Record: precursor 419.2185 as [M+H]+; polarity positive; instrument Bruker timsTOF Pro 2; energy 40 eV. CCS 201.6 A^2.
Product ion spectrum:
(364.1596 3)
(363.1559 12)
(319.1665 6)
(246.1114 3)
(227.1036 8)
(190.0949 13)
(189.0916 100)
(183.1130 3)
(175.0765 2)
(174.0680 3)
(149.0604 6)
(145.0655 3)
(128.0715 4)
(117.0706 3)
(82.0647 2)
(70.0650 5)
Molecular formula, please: C22H30N2O6
What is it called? tert-butyl 3-{2-[2-(2,3-dihydro-1,4-benzodioxin-5-yl)pyrrolidin-1-yl]-2-oxoethoxy}azetidine-1-carboxylate
Structure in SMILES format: CC(C)(C)OC(=O)N1CC(OCC(=O)N2CCCC2c2cccc3c2OCCO3)C1
